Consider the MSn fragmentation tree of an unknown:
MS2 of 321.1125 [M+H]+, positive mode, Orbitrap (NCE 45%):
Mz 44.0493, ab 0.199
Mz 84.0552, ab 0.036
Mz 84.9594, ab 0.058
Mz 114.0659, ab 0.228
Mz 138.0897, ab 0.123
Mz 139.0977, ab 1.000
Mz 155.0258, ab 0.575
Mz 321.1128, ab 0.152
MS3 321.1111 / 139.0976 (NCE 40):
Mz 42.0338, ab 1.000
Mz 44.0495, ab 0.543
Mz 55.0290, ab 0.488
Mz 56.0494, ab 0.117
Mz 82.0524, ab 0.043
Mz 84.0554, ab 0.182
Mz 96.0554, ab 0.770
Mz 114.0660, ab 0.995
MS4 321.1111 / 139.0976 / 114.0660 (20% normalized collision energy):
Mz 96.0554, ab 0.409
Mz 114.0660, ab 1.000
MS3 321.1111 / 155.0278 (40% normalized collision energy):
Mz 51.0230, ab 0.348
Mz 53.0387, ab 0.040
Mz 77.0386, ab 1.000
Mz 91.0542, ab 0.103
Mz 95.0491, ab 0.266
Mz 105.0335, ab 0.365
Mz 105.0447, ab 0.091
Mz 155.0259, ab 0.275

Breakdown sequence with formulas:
C15H18ClN4O2+, minus C9H7ClO2 gives C6H11N4+
1. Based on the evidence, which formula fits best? C15H17ClN4O2
2. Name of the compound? 2-(3-CHLORO-4-METHOXYPHENYL)-1-{3-METHYL-5H,6H,7H,8H-[1,2,4]TRIAZOLO[4,3-A]PYRAZIN-7-YL}ETHAN-1-ONE
3. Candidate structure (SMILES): COc1ccc(CC(=O)N2CCn3c(C)nnc3C2)cc1Cl
